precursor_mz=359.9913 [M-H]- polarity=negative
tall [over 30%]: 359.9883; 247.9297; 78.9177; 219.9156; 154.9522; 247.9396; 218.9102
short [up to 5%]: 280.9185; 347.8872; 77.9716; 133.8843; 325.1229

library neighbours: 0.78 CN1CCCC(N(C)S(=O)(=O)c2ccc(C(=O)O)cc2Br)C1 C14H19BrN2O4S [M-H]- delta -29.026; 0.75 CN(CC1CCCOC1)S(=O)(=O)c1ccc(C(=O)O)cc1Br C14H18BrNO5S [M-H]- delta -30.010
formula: C13H16BrNO4S
fragments: 247.9396 C7H7BrNO2S-; 218.9102 C6H4BrO2S-; 78.9177 Br-
groups: carboxylic acid; sulfonamide; benzene ring; aryl bromide
smiles: CC(C1CC1)N(C)S(=O)(=O)c1ccc(C(=O)O)cc1Br
name: 3-bromo-4-[(1-cyclopropylethyl)(methyl)sulfamoyl]benzoic acid
instrument: Bruker timsTOF Pro 2
collision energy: 20 eV
ccs: 244.0
